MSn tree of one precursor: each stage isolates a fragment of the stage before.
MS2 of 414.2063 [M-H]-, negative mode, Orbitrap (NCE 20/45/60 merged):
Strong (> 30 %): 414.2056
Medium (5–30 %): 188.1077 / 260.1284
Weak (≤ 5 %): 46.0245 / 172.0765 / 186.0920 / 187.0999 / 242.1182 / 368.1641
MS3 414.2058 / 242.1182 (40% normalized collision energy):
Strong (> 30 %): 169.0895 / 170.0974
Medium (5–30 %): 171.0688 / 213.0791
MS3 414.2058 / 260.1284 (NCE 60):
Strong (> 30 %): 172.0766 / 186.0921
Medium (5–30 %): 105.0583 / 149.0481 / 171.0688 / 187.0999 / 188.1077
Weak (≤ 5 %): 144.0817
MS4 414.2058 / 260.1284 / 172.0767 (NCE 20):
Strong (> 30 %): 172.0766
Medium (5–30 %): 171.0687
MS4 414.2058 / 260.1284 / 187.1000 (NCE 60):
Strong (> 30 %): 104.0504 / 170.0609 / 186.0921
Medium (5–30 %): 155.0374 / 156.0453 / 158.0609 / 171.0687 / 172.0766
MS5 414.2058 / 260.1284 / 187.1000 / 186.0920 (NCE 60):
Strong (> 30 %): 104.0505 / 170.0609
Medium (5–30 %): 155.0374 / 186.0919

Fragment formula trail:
C27H28NO3-, minus C12H12O gives C15H16NO2-
C27H28NO3-, minus C12H10 gives C15H18NO3-, minus C4H8O2 gives C11H10NO-
C27H28NO3-, minus C12H10 gives C15H18NO3-, minus C3H5O2 gives C12H13NO-, minus H gives C12H12NO-
Question: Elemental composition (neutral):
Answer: C27H29NO3
Question: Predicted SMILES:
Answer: c1cccc(-c2ccc(C3C(C(=O)OCC)=C(C)NC4=C3C(=O)CC(C)(C)C4)cc2)c1
Question: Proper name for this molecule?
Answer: ITD-1
